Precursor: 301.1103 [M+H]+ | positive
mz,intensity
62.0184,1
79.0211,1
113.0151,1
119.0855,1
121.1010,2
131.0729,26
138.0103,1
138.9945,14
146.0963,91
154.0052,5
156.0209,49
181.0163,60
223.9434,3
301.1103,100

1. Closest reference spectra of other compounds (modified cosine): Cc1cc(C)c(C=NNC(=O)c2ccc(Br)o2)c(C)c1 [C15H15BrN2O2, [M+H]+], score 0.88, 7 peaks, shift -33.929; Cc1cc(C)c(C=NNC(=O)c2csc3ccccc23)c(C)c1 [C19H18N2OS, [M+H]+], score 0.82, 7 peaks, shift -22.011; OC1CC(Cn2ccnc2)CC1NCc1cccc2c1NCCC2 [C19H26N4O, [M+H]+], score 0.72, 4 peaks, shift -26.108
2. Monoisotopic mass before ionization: 300.1029
3. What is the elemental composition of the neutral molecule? C17H17ClN2O
4. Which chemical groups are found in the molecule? amide, benzene ring, aryl chloride
5. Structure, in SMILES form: Cc1cc(C)c(C=NNC(=O)c2cccc(Cl)c2)c(C)c1
6. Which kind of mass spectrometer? Orbitrap ID-X
7. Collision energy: 20% (normalized)
